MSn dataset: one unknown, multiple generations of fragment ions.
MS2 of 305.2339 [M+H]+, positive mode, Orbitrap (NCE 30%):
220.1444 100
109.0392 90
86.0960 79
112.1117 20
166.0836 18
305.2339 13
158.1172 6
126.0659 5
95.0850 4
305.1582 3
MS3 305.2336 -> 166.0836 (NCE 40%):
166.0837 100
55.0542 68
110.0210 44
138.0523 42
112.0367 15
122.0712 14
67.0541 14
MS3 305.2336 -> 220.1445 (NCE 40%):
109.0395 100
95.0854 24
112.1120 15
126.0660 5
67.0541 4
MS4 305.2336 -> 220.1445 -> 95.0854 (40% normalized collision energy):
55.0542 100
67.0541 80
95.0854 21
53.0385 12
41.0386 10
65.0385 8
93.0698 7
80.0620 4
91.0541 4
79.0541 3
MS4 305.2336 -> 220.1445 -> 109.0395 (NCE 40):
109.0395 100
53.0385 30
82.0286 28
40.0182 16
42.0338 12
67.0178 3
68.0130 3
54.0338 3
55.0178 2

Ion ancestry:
C17H29N4O+ -(C5H11N)-> C12H18N3O+ -(C5H7N3O)-> C7H11+
C17H29N4O+ -(C5H11N)-> C12H18N3O+ -(C7H13N)-> C5H5N2O+
Formula: C17H28N4O
Smiles: C1CCCN(C2(CNC(=O)c3cn[nH]c3C)CCCCC2)C1
